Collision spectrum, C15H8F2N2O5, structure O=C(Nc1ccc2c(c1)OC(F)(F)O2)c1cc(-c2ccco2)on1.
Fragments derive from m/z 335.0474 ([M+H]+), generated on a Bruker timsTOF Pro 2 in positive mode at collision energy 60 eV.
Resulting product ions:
• 95.0136 — 100
• 106.0299 — 44
• 78.0346 — 25
• 117.0225 — 13
• 80.0133 — 12 C4H2NO+
• 162.0190 — 9 C8H4NO3+
• 145.0406 — 7
• 172.0215 — 5 C7H4F2NO2+
Ion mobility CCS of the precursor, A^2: 173.6
